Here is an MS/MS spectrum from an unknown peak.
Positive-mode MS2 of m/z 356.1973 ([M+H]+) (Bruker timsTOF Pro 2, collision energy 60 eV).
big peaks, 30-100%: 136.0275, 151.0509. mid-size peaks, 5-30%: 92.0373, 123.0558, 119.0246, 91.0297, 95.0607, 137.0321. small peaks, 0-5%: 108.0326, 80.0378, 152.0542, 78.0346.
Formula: C20H25N3O3
Smiles: COc1ncccc1NC(=O)N1CCC(Oc2c(C)cccc2C)CC1
Name: 4-(2,6-dimethylphenoxy)-N-(2-methoxypyridin-3-yl)piperidine-1-carboxamide
